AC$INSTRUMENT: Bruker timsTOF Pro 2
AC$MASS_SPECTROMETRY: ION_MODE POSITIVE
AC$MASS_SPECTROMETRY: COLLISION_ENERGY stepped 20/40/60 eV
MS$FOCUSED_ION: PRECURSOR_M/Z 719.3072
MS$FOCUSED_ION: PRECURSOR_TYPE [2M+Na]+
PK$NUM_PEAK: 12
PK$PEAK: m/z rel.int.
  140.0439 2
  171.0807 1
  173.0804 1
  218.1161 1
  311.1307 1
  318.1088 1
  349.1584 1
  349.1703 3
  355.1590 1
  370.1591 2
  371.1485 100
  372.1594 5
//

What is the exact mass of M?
348.1586
Formula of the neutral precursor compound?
C20H20N4O2
Give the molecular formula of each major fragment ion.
371.1485 C20H20N4NaO2+
Predicted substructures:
amide, benzene ring, pyrazole
Write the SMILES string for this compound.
C(=O)(NCCc1cccc(C(=O)NC)c1)c1c[nH]nc1-c1ccccc1
